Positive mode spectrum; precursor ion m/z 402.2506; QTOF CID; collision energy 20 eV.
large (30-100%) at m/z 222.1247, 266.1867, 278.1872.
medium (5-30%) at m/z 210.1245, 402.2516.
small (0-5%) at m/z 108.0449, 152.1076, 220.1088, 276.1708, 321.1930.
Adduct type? [M+H]+. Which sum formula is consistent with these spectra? C21H31N5O3. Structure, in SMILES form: COCCn1cc(C2C(CNC(=O)c3cccn3C)CC(=O)N2C(C)(C)C)cn1.
